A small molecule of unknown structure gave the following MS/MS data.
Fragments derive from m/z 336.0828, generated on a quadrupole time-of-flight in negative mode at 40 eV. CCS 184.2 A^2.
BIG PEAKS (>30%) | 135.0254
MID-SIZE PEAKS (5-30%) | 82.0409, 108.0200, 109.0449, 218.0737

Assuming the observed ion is [M-H]-, M is 336.0828 + 1.0073 = 337.0901 Da.
Of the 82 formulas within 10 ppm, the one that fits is C15H16FN3O3S (+1.3 ppm, RDBE 9).
Going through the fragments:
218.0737 C11H9FN3O-, loss of C4H6O2S
135.0254 C8H4FO-, loss of C7H11N3O2S
108.0200 C4H2N3O-, loss of C11H13FO2S
82.0409 C3H4N3-, loss of C12H11FO3S
Substructures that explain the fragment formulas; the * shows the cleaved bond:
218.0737 *n1nccc1NC(=O)Cc1cccc(F)c1
135.0254 *C(=O)Cc1cccc(F)c1
108.0200 *C(=O)Nc1ccnn1*
82.0409 *Nc1ccnn1*
Spectrum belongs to N-[1-(1,1-dioxo-1lambda6-thiolan-3-yl)-1H-pyrazol-5-yl]-2-(3-fluorophenyl)acetamide (C15H16FN3O3S); structure given as O=C(Cc1cccc(F)c1)Nc1ccnn1C1CCS(=O)(=O)C1.
